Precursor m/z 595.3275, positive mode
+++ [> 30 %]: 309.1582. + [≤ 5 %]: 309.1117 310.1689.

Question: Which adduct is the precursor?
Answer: [2M+Na]+
Question: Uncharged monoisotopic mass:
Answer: 286.1681
Question: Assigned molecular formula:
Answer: C17H22N2O2
Question: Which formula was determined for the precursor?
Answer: C34H44N4NaO4+
Question: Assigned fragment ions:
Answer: 309.1582 C17H22N2NaO2+
Question: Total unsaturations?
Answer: 8
Question: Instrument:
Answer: Bruker timsTOF Pro 2
Question: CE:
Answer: 20 eV
Question: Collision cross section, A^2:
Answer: 231.4
